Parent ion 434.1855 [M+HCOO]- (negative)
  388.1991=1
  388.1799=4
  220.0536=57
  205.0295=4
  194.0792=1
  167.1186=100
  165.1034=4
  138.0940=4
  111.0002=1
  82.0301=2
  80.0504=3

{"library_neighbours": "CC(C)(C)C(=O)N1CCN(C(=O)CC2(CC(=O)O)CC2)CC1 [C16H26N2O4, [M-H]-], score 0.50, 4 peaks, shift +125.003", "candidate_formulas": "C21H28ClN3O2 (+0.8 ppm), C10H29FN9O2PS (-3.5 ppm), C19H33ClNO3P (-3.5 ppm), C17H34Cl2FNO3 (-6.9 ppm), C11H32ClN9S2 (-9.7 ppm); 78 CHNOPSFCl formulas within 10 ppm", "formula": "C21H28ClN3O2", "smiles": "N1CC(C2CCCCN2C(=O)NC(c2ccc(Cl)cc2)C2CC2C)CC1=O", "name": "N-[(4-chlorophenyl)(2-methylcyclopropyl)methyl]-2-(5-oxopyrrolidin-3-yl)piperidine-1-carboxamide", "instrument": "Bruker timsTOF Pro 2", "collision_energy": "40 eV", "ccs": "204.7"}
